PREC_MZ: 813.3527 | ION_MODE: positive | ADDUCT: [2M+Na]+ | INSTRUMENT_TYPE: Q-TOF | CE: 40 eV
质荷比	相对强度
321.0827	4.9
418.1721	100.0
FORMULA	C20H24F3N3O2
PRECURSOR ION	C40H48F6N6NaO4+
RDBE	9
